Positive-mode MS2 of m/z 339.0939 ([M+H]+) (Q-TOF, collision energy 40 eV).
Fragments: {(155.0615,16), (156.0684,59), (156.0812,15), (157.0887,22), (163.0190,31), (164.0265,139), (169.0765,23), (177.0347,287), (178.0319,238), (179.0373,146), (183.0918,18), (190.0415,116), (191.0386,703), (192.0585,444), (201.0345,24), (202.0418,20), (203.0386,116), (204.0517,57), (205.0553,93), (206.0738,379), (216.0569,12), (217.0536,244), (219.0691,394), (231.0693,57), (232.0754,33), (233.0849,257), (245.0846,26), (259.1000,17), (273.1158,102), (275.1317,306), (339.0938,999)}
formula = C16H19ClN2O2S
smiles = c1cc(Cl)cc2c(N3CC(C)S(=O)(=O)C(CC)C3)ccnc12
